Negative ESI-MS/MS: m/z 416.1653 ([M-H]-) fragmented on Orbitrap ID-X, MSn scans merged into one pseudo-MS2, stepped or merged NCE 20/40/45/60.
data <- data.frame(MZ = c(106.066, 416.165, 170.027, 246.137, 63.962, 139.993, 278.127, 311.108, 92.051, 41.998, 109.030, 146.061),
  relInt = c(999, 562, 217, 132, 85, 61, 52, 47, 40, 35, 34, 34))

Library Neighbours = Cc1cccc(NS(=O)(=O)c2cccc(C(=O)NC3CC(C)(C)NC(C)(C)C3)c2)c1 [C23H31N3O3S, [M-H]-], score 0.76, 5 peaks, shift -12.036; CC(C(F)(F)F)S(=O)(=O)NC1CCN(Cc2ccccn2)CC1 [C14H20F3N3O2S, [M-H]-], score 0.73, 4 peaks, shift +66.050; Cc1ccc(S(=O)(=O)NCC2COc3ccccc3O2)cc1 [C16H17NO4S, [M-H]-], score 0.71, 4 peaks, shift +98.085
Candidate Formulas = C19H21F2N7O2 (+0.2 ppm), C14H27N9O2S2 (-0.8 ppm), C21H27N3O4S (+0.8 ppm), C11H25F6N7OS (-4.7 ppm); 63 CHNOPSFCl formulas within 5 ppm
Formula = C21H27N3O4S
Fragments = 311.108 C14H19N2O4S-, 246.137 C14H18N2O2-, 170.027 C7H8NO2S-, 146.061 C9H8NO-, 106.066 C7H8N-, 92.051 C6H6N-, 63.962 O2S-, 41.998 CNO-
Diagnostic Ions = 41.998 = cyanate
Smiles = CC1CN(CCNC(=O)c2cccc(S(=O)(=O)N(C)c3ccccc3)c2)CCO1
